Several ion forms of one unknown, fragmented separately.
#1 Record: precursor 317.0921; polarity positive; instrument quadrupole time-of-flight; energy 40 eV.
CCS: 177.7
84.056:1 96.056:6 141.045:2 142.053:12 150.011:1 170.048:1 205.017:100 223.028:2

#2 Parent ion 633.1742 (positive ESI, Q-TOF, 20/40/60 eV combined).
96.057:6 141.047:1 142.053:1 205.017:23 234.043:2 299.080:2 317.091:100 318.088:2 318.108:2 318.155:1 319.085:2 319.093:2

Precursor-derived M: 316.0848 from 317.0921 as [M+H]+; 316.0835 from 633.1742 as [2M+H]+.
Which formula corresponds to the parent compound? C14H13ClN6O
Assigned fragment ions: from the [2M+H]+ precursor, 317.091 C14H14ClN6O+; 205.017 C10H6ClN2O+; 96.057 C4H6N3+
Suggested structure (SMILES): Cn1cnnc1CNC(=O)c1ccn(-c2ccccc2Cl)n1
Exam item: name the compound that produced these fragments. 1-(2-chlorophenyl)-N-[(4-methyl-4H-1,2,4-triazol-3-yl)methyl]-1H-pyrazole-3-carboxamide
